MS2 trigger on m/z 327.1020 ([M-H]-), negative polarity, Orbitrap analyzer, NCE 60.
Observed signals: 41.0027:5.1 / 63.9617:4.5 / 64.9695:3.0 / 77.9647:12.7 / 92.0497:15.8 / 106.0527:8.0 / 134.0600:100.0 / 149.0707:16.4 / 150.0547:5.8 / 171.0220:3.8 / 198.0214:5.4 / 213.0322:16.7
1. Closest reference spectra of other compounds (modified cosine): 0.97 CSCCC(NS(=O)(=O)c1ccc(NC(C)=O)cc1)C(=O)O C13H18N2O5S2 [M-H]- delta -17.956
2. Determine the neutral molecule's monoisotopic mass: 328.1093
3. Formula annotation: C14H20N2O5S
4. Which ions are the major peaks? 41.0027 C2HO-
5. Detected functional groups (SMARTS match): carboxylic acid, amide, sulfonamide, benzene ring
6. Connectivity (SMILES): CC(=O)Nc1ccc(S(=O)(=O)NC(CC(C)C)C(=O)O)cc1
